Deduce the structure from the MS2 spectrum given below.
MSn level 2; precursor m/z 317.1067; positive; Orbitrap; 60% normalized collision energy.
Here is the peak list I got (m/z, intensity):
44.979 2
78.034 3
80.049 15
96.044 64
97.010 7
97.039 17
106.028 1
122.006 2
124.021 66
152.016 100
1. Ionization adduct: [M+H]+
2. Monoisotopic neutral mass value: 316.0994
3. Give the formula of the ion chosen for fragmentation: C15H17N4O2S+
4. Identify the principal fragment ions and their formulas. 152.016 C7H6NOS+; 124.021 C6H6NS+; 97.039 C4H5N2O+; 96.044 C5H6NO+; 80.049 C5H6N+
5. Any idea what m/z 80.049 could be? C5H6N+
6. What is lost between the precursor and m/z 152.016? C8H11N3O
7. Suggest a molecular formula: C15H16N4O2S
8. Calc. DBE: 10
9. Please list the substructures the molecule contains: amide; thioether; pyridine; pyrrolidine; pyrimidine
10. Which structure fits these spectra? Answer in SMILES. CSc1ncccc1C(=O)N1CCC(Oc2ncccn2)C1
